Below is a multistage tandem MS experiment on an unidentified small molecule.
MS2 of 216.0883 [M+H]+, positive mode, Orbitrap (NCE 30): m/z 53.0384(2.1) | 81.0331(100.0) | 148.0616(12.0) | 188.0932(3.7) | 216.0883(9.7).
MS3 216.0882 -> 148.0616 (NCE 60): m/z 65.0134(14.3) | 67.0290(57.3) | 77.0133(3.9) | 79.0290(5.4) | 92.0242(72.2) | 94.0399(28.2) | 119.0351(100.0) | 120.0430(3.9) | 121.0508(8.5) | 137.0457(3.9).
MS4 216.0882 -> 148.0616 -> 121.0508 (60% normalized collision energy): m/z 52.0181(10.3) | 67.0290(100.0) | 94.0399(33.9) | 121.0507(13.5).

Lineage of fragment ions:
C10H10N5O+ -(C4H4O)-> C6H6N5+ -(CHN)-> C5H5N4+
Provide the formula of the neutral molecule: C10H9N5O. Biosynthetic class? Alkaloids / Pseudoalkaloids. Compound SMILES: c1coc(CNc2ncnc3nc[nH]c23)c1. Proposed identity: kinetin. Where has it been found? Oryza sativa, Cocos nucifera.
